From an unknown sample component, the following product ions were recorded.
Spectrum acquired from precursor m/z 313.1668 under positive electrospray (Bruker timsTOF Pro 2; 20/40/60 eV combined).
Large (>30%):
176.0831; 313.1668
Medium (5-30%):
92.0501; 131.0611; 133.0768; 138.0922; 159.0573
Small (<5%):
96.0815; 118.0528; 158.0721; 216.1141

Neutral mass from [M+H-H2O]+: 313.1668 + 17.0033 = 330.1701 Da.
Neutral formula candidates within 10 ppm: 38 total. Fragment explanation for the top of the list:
C10H22N10OS +0.6 ppm, 100%
C15H27N2O4P -2.3 ppm, 100%
C17H22N4O3 +2.7 ppm, 100%
C11H23N8O2P +5.8 ppm, 100%
Result: C17H22N4O3 (+2.7 ppm, RDBE 9). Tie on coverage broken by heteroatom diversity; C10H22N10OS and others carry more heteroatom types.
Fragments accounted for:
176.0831 C9H10N3O+, loss of C8H11NO
159.0573 C9H7N2O+, loss of C8H14N2O
138.0922 C8H12NO+, loss of C9H9N3O
133.0768 C8H9N2+, loss of C9H12N2O2
131.0611 C8H7N2+, loss of C9H14N2O2
Fragment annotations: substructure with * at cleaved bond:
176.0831 *c1noc(C23CCCC2CN(*)C3)n1
138.0922 *C(=O)N1CC2CCCC2(*)C1
Structure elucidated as CC(C)c1noc(C23CCCC2CN(C(=O)c2ocnc2C)C3)n1; its formula is C17H22N4O3.
